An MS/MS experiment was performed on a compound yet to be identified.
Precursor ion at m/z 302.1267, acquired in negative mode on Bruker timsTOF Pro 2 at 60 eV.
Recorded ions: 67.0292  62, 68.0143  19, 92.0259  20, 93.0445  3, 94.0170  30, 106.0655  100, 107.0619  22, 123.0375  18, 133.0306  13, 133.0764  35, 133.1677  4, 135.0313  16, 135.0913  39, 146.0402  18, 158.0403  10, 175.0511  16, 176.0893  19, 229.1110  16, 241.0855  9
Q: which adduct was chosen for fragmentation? [M-H]-. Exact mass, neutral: 303.1331. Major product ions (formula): 133.0764 C8H9N2-, 106.0655 C7H8N-, 67.0292 C3H3N2-. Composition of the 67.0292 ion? C3H3N2-. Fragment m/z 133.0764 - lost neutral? C6H7N3O3. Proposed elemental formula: C14H17N5O3. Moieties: carboxylic acid; amide; pyrazole. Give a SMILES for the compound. O=C(O)Cn1cc(NC(=O)c2ccn(C3CCCC3)n2)cn1. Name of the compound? 2-[4-(1-cyclopentyl-1H-pyrazole-3-amido)-1H-pyrazol-1-yl]acetic acid.
